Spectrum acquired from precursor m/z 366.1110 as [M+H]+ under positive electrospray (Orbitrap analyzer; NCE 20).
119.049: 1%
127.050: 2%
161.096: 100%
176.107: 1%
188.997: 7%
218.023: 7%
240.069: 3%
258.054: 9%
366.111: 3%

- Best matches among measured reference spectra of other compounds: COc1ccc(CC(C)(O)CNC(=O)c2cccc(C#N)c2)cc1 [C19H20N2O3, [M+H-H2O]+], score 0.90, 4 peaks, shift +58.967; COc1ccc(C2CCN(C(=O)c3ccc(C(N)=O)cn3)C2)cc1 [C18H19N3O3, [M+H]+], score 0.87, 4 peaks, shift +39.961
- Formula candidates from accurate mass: C10H20N7O4PS (+0.6 ppm), C18H20ClNO5 (+2.0 ppm), C16H19N3O5S (-2.2 ppm), C17H20NO6P (+2.5 ppm); 55 CHNOPSFCl formulas within 5 ppm
- Best-fit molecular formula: C16H19N3O5S
- Name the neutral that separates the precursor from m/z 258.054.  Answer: C7H8O
- What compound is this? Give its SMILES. COc1cccc(C2CCCN2S(=O)(=O)c2cnn(CC(=O)O)c2)c1
